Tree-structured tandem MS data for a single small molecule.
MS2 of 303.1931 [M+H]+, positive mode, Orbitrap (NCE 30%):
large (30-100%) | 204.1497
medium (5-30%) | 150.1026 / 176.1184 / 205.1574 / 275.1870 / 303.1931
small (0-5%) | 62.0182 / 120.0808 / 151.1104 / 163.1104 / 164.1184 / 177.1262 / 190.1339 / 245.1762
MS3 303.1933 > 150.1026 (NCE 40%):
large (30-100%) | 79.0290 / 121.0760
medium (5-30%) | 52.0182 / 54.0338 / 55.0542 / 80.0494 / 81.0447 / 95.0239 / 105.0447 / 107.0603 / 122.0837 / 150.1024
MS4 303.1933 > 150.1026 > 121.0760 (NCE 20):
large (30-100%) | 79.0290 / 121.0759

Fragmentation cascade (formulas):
C15H23N6O+ -(C7H11N3O)-> C8H12N3+ -(CH3N)-> C7H9N2+
Q: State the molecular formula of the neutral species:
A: C15H22N6O
Q: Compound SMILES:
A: CC(C)c1nccc(N2CCCC(n3cc(CO)nn3)C2)n1
